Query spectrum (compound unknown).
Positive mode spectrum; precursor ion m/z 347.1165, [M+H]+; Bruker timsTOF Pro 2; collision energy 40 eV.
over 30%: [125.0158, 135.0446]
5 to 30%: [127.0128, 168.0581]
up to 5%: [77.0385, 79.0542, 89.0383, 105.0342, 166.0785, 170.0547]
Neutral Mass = 346.1084
Formula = C18H19ClN2O3
Rdbe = 10
Groups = amide; tertiary amine; benzene ring; aryl chloride
Smiles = c1cc2c(cc1CNC(=O)CN(C)Cc1cccc(Cl)c1)OCO2
